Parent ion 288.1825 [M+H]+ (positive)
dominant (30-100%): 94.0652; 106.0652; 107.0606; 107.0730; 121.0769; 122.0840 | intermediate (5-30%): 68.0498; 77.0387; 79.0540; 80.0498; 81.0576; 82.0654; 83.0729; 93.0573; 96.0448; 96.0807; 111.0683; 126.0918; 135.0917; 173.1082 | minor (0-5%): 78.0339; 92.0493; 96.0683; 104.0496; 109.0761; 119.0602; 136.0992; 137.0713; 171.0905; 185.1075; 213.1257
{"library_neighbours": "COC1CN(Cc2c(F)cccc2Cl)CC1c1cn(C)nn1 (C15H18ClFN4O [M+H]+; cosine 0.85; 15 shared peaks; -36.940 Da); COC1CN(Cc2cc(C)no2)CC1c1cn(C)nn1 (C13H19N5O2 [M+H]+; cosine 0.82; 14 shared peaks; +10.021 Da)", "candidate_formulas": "C15H21N5O (+2.1 ppm), C14H26ClN3O (-4.2 ppm), C9H23F2N5O3 (-5.8 ppm), C14H25NO5 (+6.8 ppm), C12H25N5OS (-9.6 ppm); 10 CHNOPSFCl formulas within 10 ppm", "formula": "C15H21N5O", "fragments": "122.0840 C7H10N2+, 107.0730 C7H9N+, 107.0606 C6H7N2+, 106.0652 C7H8N+, 94.0652 C6H8N+", "rdbe": "8", "groups": "methoxy, tertiary amine, pyridine, pyrrolidine", "smiles": "COC1CN(Cc2ccncc2C)CC1c1cn(C)nn1", "instrument": "Bruker timsTOF Pro 2", "collision_energy": "40 eV", "ccs": "167.2"}
